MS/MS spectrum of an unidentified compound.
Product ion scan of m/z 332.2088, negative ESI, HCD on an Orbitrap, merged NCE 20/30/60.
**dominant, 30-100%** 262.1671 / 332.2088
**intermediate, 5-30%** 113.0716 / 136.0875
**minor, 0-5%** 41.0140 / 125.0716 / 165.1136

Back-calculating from [M-H]-, 332.2088 + 1.0073 yields a neutral mass of 333.2161 Da.
A 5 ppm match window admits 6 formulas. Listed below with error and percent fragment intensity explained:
C17H35NOS2 +0.2 ppm, 67%
C17H27N5O2 -1.2 ppm, 100%
C12H28ClN9 +1.4 ppm, 92%
C14H28FN5O3 -4.6 ppm, 100%
Tie-break: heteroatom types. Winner C17H27N5O2 (-1.2 ppm, RDBE 7); runner-up C14H28FN5O3 needs more element kinds.
Main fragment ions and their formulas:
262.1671 C13H20N5O-, loss of C4H6O
136.0875 C7H10N3-, loss of C10H16N2O2
113.0716 C5H9N2O-, loss of C12H17N3O
Substructures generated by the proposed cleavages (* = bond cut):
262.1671 *N1CCCC1C(=O)NCc1nnc2n1CCCCC2
136.0875 *c1nnc2n1CCCCC2
113.0716 *NC(=O)C1CCCN1*
Correct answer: c1(CNC(=O)C2CCCN2C(=O)CCC)nnc2n1CCCCC2 with formula C17H27N5O2
